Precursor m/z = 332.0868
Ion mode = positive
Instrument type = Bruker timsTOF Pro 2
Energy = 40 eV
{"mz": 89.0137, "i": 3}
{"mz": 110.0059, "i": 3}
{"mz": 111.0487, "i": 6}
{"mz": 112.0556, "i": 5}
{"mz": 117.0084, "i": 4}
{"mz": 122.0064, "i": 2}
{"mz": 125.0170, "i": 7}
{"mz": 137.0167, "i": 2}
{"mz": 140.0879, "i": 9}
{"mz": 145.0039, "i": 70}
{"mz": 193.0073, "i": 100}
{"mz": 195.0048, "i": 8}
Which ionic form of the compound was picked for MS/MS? [M+H]+
Monoisotopic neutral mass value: 331.0791
Which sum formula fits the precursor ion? C16H15FN3O2S+
Assign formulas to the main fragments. 193.0073 C8H5N2O2S+, 145.0039 C7HN2O2+, 140.0879 C8H11FN+, 125.0170 C5H5N2S+, 117.0084 C6HN2O+, 112.0556 C6H7FN+, 110.0059 C5H4NS+, 89.0137 C5HN2+
Can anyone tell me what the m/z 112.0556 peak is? C6H7FN+
Neutral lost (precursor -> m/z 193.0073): C8H10FN
Elemental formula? C16H14FN3O2S
Count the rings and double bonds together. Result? 11
What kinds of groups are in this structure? amide; nitrile; thioether; benzene ring; pyridine; aryl fluoride
Annotation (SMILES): CCN(C(=O)c1cc(C#N)c(SC)[nH]c1=O)c1ccc(F)cc1
What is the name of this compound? 5-cyano-N-ethyl-N-(4-fluorophenyl)-6-(methylsulfanyl)-2-oxo-1,2-dihydropyridine-3-carboxamide
